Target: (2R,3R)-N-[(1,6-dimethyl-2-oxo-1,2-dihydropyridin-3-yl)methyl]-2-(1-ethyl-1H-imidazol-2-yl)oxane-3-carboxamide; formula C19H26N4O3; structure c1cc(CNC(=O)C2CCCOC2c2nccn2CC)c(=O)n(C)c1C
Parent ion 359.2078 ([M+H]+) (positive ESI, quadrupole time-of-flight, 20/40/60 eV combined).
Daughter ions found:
136.076(100) <C8H10NO+>
207.114(96) <C11H15N2O2+>
359.209(96) <C19H27N4O3+>
181.134(50) <C10H17N2O+>
108.081(15) <C7H10N+>
135.092(9) <C8H11N2+>
111.045(8) <C6H7O2+>
179.082(8) <C9H11N2O2+>
123.056(8) <C6H7N2O+>
121.076(6) <C7H9N2+>
163.124(6) <C10H15N2+>
133.077(5) <C8H9N2+>
161.108(5) <C10H13N2+>
224.140(4) <C11H18N3O2+>
106.066(4) <C7H8N+>
109.079(4)
189.103(4) <C11H13N2O+>
134.084(3) <C8H10N2+>
92.050(3) <C6H6N+>
